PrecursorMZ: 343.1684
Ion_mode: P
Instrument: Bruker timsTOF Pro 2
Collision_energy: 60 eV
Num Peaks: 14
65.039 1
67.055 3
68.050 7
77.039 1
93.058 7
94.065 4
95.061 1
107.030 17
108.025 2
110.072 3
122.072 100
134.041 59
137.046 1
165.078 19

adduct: [M+H]+
formula: C17H19FN6O
smiles: CCN(Cc1ccc(C#N)cc1F)C(=O)NCc1nnc2n1CCC2
